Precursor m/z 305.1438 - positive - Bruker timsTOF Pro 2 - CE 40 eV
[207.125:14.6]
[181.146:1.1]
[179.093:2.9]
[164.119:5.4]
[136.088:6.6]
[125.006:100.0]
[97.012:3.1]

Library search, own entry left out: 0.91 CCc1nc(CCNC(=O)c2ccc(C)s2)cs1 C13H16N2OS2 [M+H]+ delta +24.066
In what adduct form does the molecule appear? [M+H]+
If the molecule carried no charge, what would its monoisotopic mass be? 304.1358
Formula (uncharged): C15H20N4OS
Tentative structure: CCn1cnnc1C1CCN(C(=O)c2ccc(C)s2)CC1
Name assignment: 4-(4-ethyl-4H-1,2,4-triazol-3-yl)-1-(5-methylthiophene-2-carbonyl)piperidine
